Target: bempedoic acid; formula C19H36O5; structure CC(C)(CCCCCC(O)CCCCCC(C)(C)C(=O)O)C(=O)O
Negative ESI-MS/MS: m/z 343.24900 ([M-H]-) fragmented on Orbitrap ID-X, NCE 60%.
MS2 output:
| m/z | Relative (%) |
| ---: | ---: |
| 44.99766 | 9 |
| 299.25647 | 4 |
| 299.25964 | 4 |
| 325.23633 | 6 |
| 341.23149 | 5 |
| 343.24729 | 100 |
